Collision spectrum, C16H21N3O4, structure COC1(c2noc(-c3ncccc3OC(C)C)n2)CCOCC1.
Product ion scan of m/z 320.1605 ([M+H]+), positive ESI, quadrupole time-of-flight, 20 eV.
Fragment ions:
<peak mz="85.066" i="0.10"/> C5H9O+
<peak mz="115.076" i="0.78"/> C6H11O2+
<peak mz="122.025" i="0.10"/> C6H4NO2+
<peak mz="164.071" i="0.07"/>
<peak mz="216.078" i="0.29"/> C11H10N3O2+
<peak mz="246.088" i="0.10"/> C12H12N3O3+
<peak mz="258.124" i="0.44"/> C14H16N3O2+
<peak mz="288.135" i="1.00"/> C15H18N3O3+
CCS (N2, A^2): 179.1
